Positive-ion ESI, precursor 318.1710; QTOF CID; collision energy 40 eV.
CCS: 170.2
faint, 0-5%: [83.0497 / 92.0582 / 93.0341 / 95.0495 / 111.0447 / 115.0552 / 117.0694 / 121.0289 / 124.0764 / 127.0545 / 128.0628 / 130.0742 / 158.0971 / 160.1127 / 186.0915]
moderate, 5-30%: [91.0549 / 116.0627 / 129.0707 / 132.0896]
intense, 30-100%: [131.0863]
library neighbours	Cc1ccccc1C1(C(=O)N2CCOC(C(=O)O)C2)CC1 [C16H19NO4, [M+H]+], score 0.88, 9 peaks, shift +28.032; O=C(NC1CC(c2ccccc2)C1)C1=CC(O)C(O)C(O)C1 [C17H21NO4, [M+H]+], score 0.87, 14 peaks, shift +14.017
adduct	[M+H]+
neutral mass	317.1627
formula	C18H23NO4
fragments	131.0863 C10H11+; 129.0707 C10H9+; 91.0549 C7H7+
smiles	CN(CC1CCc2ccccc21)C(=O)C1=CC(O)C(O)C(O)C1
